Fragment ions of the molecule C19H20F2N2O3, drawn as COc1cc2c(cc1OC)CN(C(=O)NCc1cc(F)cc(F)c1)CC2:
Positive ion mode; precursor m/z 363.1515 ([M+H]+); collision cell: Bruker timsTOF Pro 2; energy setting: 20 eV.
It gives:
data <- data.frame(mz_array = c(162.092, 165.092, 177.091, 192.102, 194.118, 220.097, 363.152),
  intensity_array = c(3, 20, 4, 4, 100, 23, 58),
  ion = c("C10H12NO+", NA, "C11H13O2+", "C11H14NO2+", NA, "C12H14NO3+", "C19H21F2N2O3+"))
